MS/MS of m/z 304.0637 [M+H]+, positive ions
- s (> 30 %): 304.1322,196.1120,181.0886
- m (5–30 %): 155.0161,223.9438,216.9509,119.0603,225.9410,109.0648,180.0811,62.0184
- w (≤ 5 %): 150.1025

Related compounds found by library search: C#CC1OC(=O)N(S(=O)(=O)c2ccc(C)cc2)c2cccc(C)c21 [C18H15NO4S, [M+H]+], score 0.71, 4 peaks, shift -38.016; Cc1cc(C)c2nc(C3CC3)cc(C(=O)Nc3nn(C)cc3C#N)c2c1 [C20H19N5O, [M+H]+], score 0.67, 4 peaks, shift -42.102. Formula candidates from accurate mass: C15H13NO4S (-0.3 ppm), C10H13F4NO3S (+3.9 ppm), C12H14FNO5S (-4.1 ppm); 29 CHNOPSFCl formulas within 5 ppm. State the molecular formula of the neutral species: C15H13NO4S. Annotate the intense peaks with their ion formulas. 155.0161 C7H7O2S+, 109.0648 C7H9O+. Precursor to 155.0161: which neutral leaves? C8H7NO2. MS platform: Orbitrap ID-X. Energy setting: 20% (normalized).
